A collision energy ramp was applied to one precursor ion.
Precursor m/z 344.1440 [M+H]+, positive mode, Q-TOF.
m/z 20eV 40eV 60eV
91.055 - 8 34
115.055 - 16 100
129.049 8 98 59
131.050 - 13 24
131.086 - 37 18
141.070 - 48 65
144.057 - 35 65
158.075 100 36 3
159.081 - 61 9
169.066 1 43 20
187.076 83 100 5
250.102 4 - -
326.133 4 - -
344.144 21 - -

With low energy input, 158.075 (C6H12N3S+) is the prominent product ion; with high energy input, 115.055 (C9H7+) is.
1. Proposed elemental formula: C18H21N3O2S
2. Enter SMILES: CC(C)c1nnc(CNC(=O)C2CC23CCOc2ccccc23)s1
